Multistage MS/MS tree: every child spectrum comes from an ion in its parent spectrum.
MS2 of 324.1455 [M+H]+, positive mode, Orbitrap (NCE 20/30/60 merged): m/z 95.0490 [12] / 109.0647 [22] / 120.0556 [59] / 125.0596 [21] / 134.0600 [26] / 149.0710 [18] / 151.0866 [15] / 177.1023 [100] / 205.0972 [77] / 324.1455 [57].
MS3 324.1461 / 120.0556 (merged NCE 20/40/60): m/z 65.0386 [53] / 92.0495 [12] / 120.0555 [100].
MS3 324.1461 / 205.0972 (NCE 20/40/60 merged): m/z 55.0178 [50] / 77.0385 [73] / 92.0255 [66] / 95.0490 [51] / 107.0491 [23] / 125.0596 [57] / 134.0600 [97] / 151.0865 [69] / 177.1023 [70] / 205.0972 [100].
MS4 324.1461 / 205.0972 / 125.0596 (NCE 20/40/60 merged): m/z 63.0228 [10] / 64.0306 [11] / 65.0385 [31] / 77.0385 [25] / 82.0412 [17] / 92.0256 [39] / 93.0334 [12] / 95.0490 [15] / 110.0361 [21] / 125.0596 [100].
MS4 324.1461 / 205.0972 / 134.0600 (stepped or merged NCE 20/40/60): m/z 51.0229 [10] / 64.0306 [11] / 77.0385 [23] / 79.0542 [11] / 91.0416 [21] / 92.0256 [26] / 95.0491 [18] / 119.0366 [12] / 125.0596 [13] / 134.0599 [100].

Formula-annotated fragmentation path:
C17H18N5O2+, minus C11H12N2O2 gives C6H6N3+
C17H18N5O2+, minus C6H5N3 gives C11H13N2O2+, minus C3H5NO gives C8H8NO+
Question: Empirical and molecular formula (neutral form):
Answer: C17H17N5O2
Question: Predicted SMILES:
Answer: N(N=Cc1cccc(OC)c1)C(=O)C(C)n1nnc2ccccc21
